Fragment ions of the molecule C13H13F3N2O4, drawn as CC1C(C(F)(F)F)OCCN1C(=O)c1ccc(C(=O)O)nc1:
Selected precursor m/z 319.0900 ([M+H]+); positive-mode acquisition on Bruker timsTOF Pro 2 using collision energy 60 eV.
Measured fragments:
```text
mass:70.0288 | I:100 | ann:C3H4NO+
mass:77.0198 | I:3 | ann:C3H3F2+
mass:78.0338 | I:36 | ann:C5H4N+
mass:82.0662 | I:2 | ann:C5H8N+
mass:86.0394 | I:4
mass:88.0391 | I:46 | ann:C3H6NO2+
mass:89.0195 | I:57 | ann:C4H3F2+
mass:106.0290 | I:2 | ann:C6H4NO+
mass:108.0447 | I:11 | ann:C6H6NO+
mass:109.0259 | I:79 | ann:C4H4F3+
mass:112.0562 | I:5
mass:133.0640 | I:3
mass:140.0312 | I:3
mass:152.0682 | I:7 | ann:C6H9F3N+
mass:176.0540 | I:3
mass:196.0587 | I:10 | ann:C7H9F3NO2+
```
